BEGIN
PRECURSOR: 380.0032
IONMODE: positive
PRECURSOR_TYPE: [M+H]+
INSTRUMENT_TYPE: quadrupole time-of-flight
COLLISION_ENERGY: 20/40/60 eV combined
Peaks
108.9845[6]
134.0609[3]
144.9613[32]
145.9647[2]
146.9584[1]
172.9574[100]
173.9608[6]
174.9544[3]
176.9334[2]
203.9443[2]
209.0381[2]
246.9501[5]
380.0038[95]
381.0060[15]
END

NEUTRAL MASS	378.9949
FORMULA	C16H11Cl2N3O2S
NAME	2,5-dichloro-N-[3-(4-methoxyphenyl)-1,2,4-thiadiazol-5-yl]benzamide
SMILES	n1c(-c2ccc(OC)cc2)nsc1NC(=O)c1cc(Cl)ccc1Cl
